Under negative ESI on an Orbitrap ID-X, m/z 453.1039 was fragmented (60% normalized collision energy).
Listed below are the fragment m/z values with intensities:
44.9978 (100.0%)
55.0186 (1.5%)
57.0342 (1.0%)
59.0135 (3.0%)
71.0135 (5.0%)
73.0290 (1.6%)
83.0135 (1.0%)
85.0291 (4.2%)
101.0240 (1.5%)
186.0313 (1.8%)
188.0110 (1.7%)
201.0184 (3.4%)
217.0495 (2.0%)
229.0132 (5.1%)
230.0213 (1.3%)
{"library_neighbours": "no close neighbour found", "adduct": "[M+HCOO]-", "candidate_formulas": "C19H20O10 (+0.1 ppm), C11H15F3N10O2S (+1.2 ppm), C19H24Cl2F2O3 (-3.3 ppm), C14H14F2N10OS (+4.0 ppm); 106 CHNOPSFCl formulas within 5 ppm", "formula": "C19H20O10", "fragments": "229.0132 C12H5O5-; 71.0135 C3H3O2-; 44.9978 CHO2-", "diagnostic_ions": "59.0135 = acetate or sugar cross-ring ion", "np_class": "Polyketides / Chromanes", "groups": "alcohol; methoxy; glycoside; benzene ring; furan", "smiles": "COc1c2ccoc2cc2oc(COC3OC(CO)C(O)C(O)C3O)cc(=O)c12", "name": "Khelloside"}
